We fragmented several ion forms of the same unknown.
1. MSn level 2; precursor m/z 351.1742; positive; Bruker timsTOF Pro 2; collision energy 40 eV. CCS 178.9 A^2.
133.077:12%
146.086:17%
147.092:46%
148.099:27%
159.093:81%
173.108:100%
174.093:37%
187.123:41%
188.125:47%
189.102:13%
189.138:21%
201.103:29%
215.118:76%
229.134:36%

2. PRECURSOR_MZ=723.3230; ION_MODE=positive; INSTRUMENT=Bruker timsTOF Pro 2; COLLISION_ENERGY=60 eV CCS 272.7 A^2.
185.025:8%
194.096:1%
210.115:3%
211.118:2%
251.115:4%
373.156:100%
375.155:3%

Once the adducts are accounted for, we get 350.1669 from 351.1742 as [M+H]+; 350.1669 from 723.3230 as [2M+Na]+.
1. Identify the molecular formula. C18H26N2O3S
2. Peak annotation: from the [M+H]+ precursor, 229.134 C14H17N2O+; 215.118 C13H15N2O+; 187.123 C12H15N2+; 173.108 C11H13N2+; 147.092 C9H11N2+
3. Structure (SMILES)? Cc1cccc2c1N(C1CC1)CCN2C(=O)CS(=O)(=O)CC(C)C
